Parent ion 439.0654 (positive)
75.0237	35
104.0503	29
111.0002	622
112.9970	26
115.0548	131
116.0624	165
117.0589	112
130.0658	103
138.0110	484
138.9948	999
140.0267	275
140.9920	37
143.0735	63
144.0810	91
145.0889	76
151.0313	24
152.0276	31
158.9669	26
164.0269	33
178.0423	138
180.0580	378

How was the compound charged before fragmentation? [M+H]+. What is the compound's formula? C20H20Cl2N2O3S. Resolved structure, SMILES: O=C(NC1CCN(c2ccc(Cl)cc2)C1)C1(S(=O)(=O)c2ccc(Cl)cc2)CC1. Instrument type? Bruker timsTOF Pro 2. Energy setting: 60 eV. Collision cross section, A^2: 204.1.
